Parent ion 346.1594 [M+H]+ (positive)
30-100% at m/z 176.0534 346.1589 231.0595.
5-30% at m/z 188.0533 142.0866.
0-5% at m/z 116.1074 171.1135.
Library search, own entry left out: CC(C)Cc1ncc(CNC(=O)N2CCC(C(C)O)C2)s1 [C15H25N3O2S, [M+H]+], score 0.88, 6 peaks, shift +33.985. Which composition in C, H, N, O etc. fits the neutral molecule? C18H23N3O2S. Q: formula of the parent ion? C18H24N3O2S+. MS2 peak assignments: 231.0595 C12H11N2OS+, 188.0533 C11H10NS+, 176.0534 C10H10NS+. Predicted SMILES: C(O)C1CCCN(C(=O)NCc2sc(-c3ccccc3)nc2C)C1. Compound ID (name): 3-(hydroxymethyl)-N-[(4-methyl-2-phenyl-1,3-thiazol-5-yl)methyl]piperidine-1-carboxamide. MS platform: Bruker timsTOF Pro 2. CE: 20 eV. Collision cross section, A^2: 186.8.
